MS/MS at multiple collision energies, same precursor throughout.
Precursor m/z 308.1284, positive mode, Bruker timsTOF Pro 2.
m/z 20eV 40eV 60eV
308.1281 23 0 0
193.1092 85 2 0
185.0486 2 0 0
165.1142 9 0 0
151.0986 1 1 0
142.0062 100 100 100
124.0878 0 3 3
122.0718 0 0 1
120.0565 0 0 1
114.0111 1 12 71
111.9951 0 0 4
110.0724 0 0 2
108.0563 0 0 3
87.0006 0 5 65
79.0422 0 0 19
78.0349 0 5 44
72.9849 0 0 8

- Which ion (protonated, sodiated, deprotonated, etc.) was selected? [M+H]+
- Which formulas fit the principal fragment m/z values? 193.1092 C9H13N4O+, 142.0062 C6H5ClNO+, 114.0111 C5H5ClN+, 79.0422 C5H5N+, 78.0349 C5H4N+
- Provide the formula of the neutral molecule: C14H18ClN5O
- Translate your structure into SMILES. n1[nH]c(C)cc1N1CCN(C(=O)c2cc(Cl)cn2C)CC1
